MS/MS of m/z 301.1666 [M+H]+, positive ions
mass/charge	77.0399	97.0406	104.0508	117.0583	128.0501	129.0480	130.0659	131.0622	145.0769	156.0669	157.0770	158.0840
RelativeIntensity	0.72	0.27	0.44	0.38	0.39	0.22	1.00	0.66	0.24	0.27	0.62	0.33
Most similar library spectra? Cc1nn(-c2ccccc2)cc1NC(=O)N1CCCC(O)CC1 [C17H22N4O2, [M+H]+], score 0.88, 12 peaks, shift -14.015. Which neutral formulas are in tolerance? C13H21FN4O3 (-1.5 ppm), C16H20N4O2 (+2.3 ppm), C15H25ClN2O2 (-3.8 ppm), C15H24O6 (+6.8 ppm), C13H26F2O3S (+7.5 ppm); 25 CHNOPSFCl formulas within 10 ppm. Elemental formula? C16H20N4O2. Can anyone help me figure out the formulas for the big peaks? 157.0770 C10H9N2+, 128.0501 C9H6N+, 77.0399 C6H5+. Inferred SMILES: Cc1nn(-c2ccccc2)cc1NC(=O)NC1CCCOC1. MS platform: Bruker timsTOF Pro 2. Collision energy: 60 eV. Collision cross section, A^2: 181.1.
